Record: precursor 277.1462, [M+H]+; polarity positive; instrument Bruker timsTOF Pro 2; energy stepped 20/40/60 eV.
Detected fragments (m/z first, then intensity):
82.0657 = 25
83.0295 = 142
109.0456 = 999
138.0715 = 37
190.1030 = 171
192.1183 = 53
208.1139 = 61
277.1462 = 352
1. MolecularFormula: C14H17FN4O
2. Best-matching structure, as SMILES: n1(CC2(O)CCN(Cc3cccc(F)c3)C2)ccnn1
